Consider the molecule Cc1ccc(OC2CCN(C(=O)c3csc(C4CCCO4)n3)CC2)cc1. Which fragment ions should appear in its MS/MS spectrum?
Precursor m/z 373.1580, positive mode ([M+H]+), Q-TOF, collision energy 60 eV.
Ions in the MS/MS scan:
mz=71.050; abundance=40 / mz=111.987; abundance=16 / mz=136.022; abundance=4 / mz=152.017; abundance=2 / mz=182.028; abundance=100 / mz=200.039; abundance=7
CCS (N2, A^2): 195.9
